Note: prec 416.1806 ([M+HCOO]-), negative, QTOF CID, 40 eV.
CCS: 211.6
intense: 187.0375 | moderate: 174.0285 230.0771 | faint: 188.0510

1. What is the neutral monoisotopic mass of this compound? 371.1821
2. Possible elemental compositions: C18H24F3N3O2 (+0.9 ppm), C14H34N3O2PS2 (-1.6 ppm), C18H30ClN3OS (+7.0 ppm), C17H32Cl2FNO2 (+8.0 ppm); 58 CHNOPSFCl formulas within 10 ppm
3. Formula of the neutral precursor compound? C18H24F3N3O2
4. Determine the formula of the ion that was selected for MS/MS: C19H25F3N3O4-
5. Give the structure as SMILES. O=C(NCC1CCCNC1)N1CCOC(c2ccc(C(F)(F)F)cc2)C1
6. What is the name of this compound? N-[(piperidin-3-yl)methyl]-2-[4-(trifluoromethyl)phenyl]morpholine-4-carboxamide
